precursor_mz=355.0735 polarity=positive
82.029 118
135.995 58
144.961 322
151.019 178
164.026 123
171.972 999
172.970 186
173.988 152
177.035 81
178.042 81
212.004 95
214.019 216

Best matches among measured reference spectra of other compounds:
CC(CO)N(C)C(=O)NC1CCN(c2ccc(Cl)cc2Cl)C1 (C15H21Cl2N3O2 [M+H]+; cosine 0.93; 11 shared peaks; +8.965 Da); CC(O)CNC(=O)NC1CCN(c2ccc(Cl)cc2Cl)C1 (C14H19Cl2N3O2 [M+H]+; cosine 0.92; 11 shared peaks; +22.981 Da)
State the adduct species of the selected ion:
[M+H]+
Molecule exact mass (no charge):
354.0650
Possible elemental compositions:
C24H9F3 (+1.7 ppm), C18H11FN2O5 (+2.9 ppm), C15H16Cl2N4O2 (+3.4 ppm); 140 CHNOPSFCl formulas within 10 ppm
Predicted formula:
C15H16Cl2N4O2
Fragment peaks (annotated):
214.019 C10H10Cl2N+, 171.972 C7H4Cl2N+, 144.961 C6H3Cl2+
Functional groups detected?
aniline nitrogen; urea; benzene ring; pyrrolidine; aryl chloride
Molecular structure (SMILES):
N1(c2ccc(Cl)cc2Cl)CCC(NC(=O)Nc2cc(C)no2)C1
Instrument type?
Bruker timsTOF Pro 2
Which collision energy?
60 eV
CCS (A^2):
183.6
